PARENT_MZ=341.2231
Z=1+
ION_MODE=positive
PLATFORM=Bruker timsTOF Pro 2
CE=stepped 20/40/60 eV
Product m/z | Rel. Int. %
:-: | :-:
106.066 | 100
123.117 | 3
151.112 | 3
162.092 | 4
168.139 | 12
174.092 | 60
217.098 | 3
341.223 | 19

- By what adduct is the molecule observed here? [M+H]+
- MONOISOTOPIC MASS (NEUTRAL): 340.2151
- What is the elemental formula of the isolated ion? C21H29N2O2+
- For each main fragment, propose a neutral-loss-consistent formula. 174.092 C11H12NO+; 168.139 C10H18NO+; 162.092 C10H12NO+; 151.112 C10H15O+; 106.066 C7H8N+
- formula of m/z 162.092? C10H12NO+
- Assign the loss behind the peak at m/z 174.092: C10H17NO
- Neutral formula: C21H28N2O2
- Degrees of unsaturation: 9
- Functional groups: amide; benzene ring
- Identify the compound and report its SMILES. CC(C)=CC1C(C(=O)NCc2ccc(NC(=O)C3CC3)cc2)C1(C)C
